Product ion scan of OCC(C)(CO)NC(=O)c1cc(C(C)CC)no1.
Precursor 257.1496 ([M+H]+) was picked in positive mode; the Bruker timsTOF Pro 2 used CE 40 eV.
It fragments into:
124.0764 : 100, 68.0138 : 87, 169.0975 : 78, 113.0353 : 71
183.0774 : 32, 126.0929 : 28, 152.0713 : 27, 88.0768 : 22
CCS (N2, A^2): 164.2
